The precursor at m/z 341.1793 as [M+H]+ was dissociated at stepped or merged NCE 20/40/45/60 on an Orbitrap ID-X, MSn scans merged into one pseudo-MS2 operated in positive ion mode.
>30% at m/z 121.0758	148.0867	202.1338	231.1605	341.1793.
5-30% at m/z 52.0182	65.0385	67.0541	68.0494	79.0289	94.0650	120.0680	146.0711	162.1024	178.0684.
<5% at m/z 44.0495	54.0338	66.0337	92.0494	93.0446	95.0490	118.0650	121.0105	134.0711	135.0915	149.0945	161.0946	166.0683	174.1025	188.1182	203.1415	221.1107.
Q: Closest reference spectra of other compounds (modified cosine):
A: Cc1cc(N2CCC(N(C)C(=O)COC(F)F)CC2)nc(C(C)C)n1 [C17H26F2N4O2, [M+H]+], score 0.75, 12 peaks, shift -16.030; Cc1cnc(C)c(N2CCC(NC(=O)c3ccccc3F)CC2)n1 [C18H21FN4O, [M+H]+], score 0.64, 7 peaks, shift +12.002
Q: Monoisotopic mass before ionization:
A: 340.1722
Q: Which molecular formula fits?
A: C19H24N4S
Q: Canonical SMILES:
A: c1nc(C2CC2)cc(N2CCC(N3CCc4sccc4C3)CC2)n1
